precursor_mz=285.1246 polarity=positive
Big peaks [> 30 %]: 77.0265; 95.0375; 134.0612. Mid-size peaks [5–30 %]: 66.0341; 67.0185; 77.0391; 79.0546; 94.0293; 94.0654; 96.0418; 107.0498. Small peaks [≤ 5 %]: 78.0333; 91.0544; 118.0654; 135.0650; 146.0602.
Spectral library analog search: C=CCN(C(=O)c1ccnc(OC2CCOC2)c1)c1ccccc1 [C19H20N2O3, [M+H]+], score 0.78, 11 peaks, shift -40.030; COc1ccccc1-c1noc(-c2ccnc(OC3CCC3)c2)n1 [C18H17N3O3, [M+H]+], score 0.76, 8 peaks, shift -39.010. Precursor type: [M+H]+. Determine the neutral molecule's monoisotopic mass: 284.1161. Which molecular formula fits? C16H16N2O3. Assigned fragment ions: 134.0612 C8H8NO+, 107.0498 C7H7O+, 95.0375 C5H5NO+, 94.0293 C5H4NO+, 79.0546 C6H7+, 77.0391 C6H5+, 77.0265 C5H3N+, 66.0341 C4H4N+. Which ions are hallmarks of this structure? 77.0391 = phenyl. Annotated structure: Cc1ccc2c(c1)OC(C)CN2C(=O)c1cc[nH]c(=O)c1. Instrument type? Bruker timsTOF Pro 2. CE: 60 eV. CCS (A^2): 169.9.
